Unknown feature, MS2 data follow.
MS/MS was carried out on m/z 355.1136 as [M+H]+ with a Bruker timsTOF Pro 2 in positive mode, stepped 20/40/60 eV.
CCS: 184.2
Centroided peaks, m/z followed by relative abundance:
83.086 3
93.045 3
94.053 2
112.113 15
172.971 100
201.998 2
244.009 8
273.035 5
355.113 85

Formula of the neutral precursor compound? C15H23BrN4O. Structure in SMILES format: n1c(CNC(=O)C2CN(C3CCCCC3)C2)c(Br)cn1C.
